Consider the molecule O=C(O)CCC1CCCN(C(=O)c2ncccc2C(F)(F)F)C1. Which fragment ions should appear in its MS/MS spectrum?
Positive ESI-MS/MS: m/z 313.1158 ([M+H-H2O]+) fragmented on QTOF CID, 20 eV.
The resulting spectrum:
123.080: 7%, 146.020: 3%, 146.025: 7%, 147.024: 7%, 174.016: 93%, 174.021: 21%, 176.015: 9%, 176.018: 4%, 192.026: 5%, 212.046: 5%, 269.091: 100%, 313.117: 92%
